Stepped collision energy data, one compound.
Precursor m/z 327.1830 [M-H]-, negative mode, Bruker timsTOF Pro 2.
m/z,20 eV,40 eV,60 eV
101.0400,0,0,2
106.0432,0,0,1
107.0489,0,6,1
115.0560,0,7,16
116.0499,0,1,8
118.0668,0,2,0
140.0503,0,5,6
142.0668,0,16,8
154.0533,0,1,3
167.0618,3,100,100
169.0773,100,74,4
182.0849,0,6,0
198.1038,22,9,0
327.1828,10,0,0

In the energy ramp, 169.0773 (C11H9N2-) starts as the base peak and 167.0618 (C11H7N2-) ends as it.
FORMULA	C18H24N4O2
SMILES	CCC(COC)NC(=O)N1CCc2[nH]cnc2C1c1ccccc1
